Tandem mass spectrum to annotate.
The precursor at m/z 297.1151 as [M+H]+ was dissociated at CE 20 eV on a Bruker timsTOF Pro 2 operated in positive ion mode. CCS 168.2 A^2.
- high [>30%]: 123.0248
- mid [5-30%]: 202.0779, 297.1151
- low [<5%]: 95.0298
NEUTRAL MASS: 296.1073
PRECURSOR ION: C16H14FN4O+
FORMULA: C16H13FN4O
RDBE: 12
GROUPS: amide; benzene ring; pyridine; pyrazole; aryl fluoride
SMILES: c1cc(C(=O)Nc2cc(C)nn2-c2ccccn2)ccc1F
